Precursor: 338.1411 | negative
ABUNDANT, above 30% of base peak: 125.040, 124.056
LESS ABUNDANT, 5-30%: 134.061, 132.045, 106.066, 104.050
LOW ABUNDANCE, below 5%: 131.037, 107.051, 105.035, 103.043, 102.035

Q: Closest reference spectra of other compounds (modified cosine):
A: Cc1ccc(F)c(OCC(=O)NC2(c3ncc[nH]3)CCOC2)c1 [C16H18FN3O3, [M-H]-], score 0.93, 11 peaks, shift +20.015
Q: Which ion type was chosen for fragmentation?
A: [M-H]-
Q: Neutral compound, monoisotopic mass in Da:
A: 339.1482
Q: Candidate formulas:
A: C17H22FNO5 (+0.5 ppm), C18H26FNS2 (-2.0 ppm), C12H23ClF5N3 (-5.0 ppm), C20H22ClN3 (-5.5 ppm), C13H18FN7O3 (+8.4 ppm); 46 CHNOPSFCl formulas within 10 ppm
Q: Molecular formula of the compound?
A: C17H22FNO5
Q: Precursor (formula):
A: C17H21FNO5-
Q: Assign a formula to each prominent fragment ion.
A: 134.061 C8H8NO-; 132.045 C8H6NO-; 125.040 C7H6FO-; 124.056 C7H7FN-; 106.066 C7H8N-; 105.035 C7H5O-; 104.050 C7H6N-; 103.043 C7H5N-
Q: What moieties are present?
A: carboxylic acid, amide, benzene ring, aryl fluoride
Q: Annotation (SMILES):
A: Cc1ccc(F)c(OCC(=O)NCC(C(=O)O)C2CCOCC2)c1
Q: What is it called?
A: 3-[2-(2-fluoro-5-methylphenoxy)acetamido]-2-(oxan-4-yl)propanoic acid
Q: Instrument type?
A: Bruker timsTOF Pro 2
Q: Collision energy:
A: 60 eV
Q: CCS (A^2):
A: 178.3
